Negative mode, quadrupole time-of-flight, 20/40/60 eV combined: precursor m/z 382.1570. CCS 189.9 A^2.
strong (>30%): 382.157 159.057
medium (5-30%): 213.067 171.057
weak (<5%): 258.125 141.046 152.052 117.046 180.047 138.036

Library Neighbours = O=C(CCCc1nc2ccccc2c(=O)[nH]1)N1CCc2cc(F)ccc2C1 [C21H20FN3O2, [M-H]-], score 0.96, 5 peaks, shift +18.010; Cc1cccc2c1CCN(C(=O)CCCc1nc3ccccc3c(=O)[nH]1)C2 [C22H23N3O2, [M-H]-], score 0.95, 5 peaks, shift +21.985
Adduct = [M-H]-
Candidate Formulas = C21H22FN3O3 (-0.6 ppm), C10H25ClF3N7O3 (-4.4 ppm), C9H19F6N9O (+6.8 ppm), C17H26FN5S2 (+7.6 ppm), C21H22F5N (-7.7 ppm); 82 CHNOPSFCl formulas within 10 ppm
Formula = C21H22FN3O3
Smiles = COc1ccc(CN(C)C(=O)CCCc2nc3ccccc3c(=O)[nH]2)cc1F
